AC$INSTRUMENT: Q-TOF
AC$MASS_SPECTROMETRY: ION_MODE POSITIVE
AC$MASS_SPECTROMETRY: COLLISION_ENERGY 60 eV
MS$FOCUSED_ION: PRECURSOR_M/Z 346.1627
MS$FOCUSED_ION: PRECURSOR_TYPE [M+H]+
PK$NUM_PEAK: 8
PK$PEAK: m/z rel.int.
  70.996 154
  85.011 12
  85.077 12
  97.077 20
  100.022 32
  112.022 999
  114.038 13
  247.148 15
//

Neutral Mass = 345.1545
Precursor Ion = C15H28N3O2S2+
Fragments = 112.022 C5H6NS+; 100.022 C4H6NS+
Formula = C15H27N3O2S2
Rdbe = 4
Groups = tertiary amine, sulfonamide, piperazine, thiazole
Smiles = Cc1ncc(CN2CCN(S(=O)(=O)CCC(C)(C)C)CC2)s1
